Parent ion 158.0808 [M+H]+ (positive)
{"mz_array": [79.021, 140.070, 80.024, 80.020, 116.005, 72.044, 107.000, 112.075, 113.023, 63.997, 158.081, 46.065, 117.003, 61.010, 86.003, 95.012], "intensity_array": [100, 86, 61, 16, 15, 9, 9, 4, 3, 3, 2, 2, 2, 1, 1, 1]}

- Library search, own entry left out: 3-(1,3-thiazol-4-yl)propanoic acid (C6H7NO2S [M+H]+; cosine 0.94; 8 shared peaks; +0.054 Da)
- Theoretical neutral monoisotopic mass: 157.0739
- What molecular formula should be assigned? C7H11NO3
- Determine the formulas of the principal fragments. 140.070 C7H10NO2+; 113.023 C5H5O3+; 112.075 C6H10NO+; 72.044 C3H6NO+
- Canonical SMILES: OC(=O)C1CC1C(=O)N(C)C
- MS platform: Orbitrap ID-X
- CE: 20% (normalized)
